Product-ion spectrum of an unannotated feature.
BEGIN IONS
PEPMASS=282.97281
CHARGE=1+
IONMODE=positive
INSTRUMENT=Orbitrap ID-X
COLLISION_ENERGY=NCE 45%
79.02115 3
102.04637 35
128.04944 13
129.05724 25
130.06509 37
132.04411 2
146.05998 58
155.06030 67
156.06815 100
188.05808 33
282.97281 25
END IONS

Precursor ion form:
[M+H]+
Exact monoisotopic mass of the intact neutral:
281.9654
Formula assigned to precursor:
C10H8IN2+
Which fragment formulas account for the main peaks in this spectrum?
156.06815 C10H8N2+, 155.06030 C10H7N2+
Formula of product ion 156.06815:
C10H8N2+
Neutral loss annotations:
I (an iodine radical) to 156.06815; HI (hydrogen iodide) to 155.06030
Molecular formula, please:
C10H7IN2
DBE:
8
Any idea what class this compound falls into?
Organoheterocyclic compounds > Diazines > Pyrimidines and pyrimidine derivatives
Functional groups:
benzene ring; pyrimidine
Molecular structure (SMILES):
c1nc(I)cc(-c2ccccc2)n1
Chemical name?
4-iodo-6-phenylpyrimidine
